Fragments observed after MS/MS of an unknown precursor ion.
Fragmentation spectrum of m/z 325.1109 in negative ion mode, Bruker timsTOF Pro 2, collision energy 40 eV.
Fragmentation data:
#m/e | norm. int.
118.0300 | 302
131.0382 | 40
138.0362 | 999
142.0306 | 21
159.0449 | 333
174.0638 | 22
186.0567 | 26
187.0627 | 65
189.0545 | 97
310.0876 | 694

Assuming [M-H]-, subtracting the adduct gives 325.1109 + 1.0073 = 326.1182 Da for the neutral.
Formula: C17H15FN4O2, +0.8 ppm, RDBE 12 (one of 55 candidates at 10 ppm).
Proposed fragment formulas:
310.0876 C16H11FN4O2-, loss of a methyl radical (CH3)
187.0627 C9H7N4O-, loss of C8H7FO
138.0362 C7H5FNO-, loss of C10H9N3O
118.0300 C7H4NO-, loss of C10H10FN3O
Substructure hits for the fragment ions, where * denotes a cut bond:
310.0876 *Oc1ccc(-c2nc(CNC(=O)c3cccc(F)c3)n[nH]2)cc1
187.0627 *NCc1n[nH]c(-c2ccc(O*)cc2)n1
138.0362 *NC(=O)c1cccc(F)c1
118.0300 *NC(=O)c1cccc(*)c1
Hence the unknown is COc1ccc(-c2nc(CNC(=O)c3cccc(F)c3)n[nH]2)cc1, corresponding to C17H15FN4O2.
